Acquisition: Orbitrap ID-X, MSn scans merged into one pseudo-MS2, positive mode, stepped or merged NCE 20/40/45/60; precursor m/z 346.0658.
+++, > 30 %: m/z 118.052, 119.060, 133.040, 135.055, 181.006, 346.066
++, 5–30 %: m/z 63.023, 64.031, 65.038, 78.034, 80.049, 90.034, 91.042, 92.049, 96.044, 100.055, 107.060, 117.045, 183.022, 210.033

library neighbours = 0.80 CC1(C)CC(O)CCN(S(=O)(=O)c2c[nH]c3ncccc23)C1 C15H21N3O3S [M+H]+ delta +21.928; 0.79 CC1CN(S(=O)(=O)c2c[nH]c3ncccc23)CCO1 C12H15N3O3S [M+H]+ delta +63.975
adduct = [M+H]+
candidate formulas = C9H20N3O5PS2 (+0.9 ppm), C13H17Cl2N5S (+1.0 ppm), C12H11N9S2 (+1.9 ppm), C13H13F2N3O4S (-2.8 ppm); 54 CHNOPSFCl formulas within 5 ppm
formula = C13H13F2N3O4S
precursor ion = C13H14F2N3O4S+
fragments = 210.033 C8H8N3O2S+, 183.022 C7H7N2O2S+, 181.006 C7H5N2O2S+, 119.060 C7H7N2+, 118.052 C7H6N2+, 117.045 C7H5N2+, 100.055 C5H7FN+, 96.044 C5H6NO+
groups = carboxylic acid, sulfonamide, pyridine, piperidine
smiles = O=C(O)C1CN(S(=O)(=O)c2c[nH]c3ncccc23)CCC1(F)F
